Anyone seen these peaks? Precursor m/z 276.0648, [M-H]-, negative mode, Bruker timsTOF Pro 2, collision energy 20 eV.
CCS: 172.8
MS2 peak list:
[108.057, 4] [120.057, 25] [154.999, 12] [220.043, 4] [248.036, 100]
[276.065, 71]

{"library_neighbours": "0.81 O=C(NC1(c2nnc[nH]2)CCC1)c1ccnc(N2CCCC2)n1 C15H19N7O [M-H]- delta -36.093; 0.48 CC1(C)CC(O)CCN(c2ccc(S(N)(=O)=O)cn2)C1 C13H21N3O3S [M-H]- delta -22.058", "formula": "C12H12ClN5O", "fragments": "248.036 C10H7ClN5O-, 120.057 C6H6N3-, 108.057 C5H6N3-", "name": "5-chloro-N-[1-(4H-1,2,4-triazol-3-yl)cyclobutyl]pyridine-2-carboxamide", "smiles": "O=C(NC1(c2nnc[nH]2)CCC1)c1ccc(Cl)cn1"}
